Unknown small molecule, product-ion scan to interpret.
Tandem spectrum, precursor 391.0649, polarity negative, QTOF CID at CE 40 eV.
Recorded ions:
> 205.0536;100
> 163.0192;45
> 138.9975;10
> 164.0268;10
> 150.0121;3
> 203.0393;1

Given [M+HCOO]-, one obtains M = 391.0649 - 44.9982 = 346.0667 Da.
Note: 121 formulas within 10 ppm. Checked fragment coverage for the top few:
C19H8F2N4O +0.2 ppm, 100%
C11H10ClF3N8 -0.6 ppm, 100%
C14H14N6OS2 -1.0 ppm, 100%
C16H15ClN4OS +3.4 ppm, 100%
Coverage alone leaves C16H15ClN4OS and C19H8F2N4O tied. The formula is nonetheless C16H15ClN4OS (+3.4 ppm, RDBE 11).
Fragments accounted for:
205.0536 C11H10ClN2-, loss of C6H6N2O3S
164.0268 C9H7ClN-, loss of C8H9N3O3S
138.9975 C5H3N2OS-, loss of C12H13ClN2O2
Substructures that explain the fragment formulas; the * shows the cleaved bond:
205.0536 *N1CCn2c(cc3c(Cl)cccc32)C1
138.9975 *C(=O)NCc1cscn1
With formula C16H15ClN4OS, the structure that explains the spectrum is O=C(NCc1cscn1)N1CCn2c(cc3c(Cl)cccc32)C1.
